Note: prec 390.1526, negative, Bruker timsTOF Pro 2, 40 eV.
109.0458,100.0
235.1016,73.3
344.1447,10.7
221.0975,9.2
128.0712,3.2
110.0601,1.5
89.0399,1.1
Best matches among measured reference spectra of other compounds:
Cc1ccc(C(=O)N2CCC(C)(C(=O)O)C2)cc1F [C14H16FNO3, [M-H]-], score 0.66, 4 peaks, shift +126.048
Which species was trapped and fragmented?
[M+HCOO]-
Proposed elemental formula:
C20H21F2NO2
Product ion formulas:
344.1447 C20H20F2NO2-; 235.1016 C13H14FNO2-; 128.0712 C6H10NO2-; 109.0458 C7H6F-
Key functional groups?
amide, benzene ring, aryl fluoride
SMILES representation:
O=C(NC(Cc1cccc(F)c1)c1cccc(F)c1)C1CCOCC1
Which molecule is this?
N-[1,2-bis(3-fluorophenyl)ethyl]oxane-4-carboxamide
